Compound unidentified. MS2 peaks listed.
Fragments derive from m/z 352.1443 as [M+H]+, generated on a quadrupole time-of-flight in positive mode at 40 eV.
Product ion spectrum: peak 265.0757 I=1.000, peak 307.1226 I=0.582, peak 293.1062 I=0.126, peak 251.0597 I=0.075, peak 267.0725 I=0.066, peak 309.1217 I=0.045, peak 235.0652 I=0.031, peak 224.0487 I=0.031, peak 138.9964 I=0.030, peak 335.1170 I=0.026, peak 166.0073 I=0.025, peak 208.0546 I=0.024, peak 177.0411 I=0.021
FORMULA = C15H21N5O3S
SMILES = CCCn1c(=O)n(C)c(=O)c2c(SCC(N)=O)nc(C(C)C)nc21
